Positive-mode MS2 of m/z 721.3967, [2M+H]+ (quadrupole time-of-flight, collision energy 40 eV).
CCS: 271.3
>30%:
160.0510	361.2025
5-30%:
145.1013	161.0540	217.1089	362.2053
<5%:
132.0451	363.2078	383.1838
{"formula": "C22H24N4O", "smiles": "Cc1ccccc1C1CC(N(C(=O)c2ccc3c(c2)nnn3C)C2CC2)C1"}
